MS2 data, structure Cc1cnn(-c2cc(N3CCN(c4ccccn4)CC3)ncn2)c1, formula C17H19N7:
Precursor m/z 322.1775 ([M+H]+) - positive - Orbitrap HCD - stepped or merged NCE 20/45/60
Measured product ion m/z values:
(83.0600, 3) "C4H7N2+"
(93.0443, 3) "C5H5N2+"
(94.0647, 4)
(96.0439, 8)
(119.0600, 6) "C7H7N2+"
(121.0756, 44) "C7H9N2+"
(132.0679, 4) "C8H8N2+"
(147.0914, 20) "C9H11N2+"
(175.0977, 3)
(202.1087, 62) "C10H12N5+"
(228.1246, 3) "C12H14N5+"
(322.1778, 100) "C17H20N7+"
